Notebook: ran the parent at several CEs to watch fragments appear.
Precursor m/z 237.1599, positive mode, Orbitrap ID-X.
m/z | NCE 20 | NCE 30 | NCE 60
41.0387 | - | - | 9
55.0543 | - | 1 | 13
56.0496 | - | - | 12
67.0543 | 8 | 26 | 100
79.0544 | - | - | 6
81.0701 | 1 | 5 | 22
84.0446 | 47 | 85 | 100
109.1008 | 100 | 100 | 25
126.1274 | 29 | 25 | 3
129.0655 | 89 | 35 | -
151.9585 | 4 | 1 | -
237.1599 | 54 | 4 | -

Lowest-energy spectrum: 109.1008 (C8H13+) on top. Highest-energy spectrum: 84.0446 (C4H6NO+) on top.
1. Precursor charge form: [M+H-H2O]+
2. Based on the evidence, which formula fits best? C13H22N2O3
3. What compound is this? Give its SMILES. CC1CCCC(O)(CNC(=O)C2CCC(=O)N2)C1
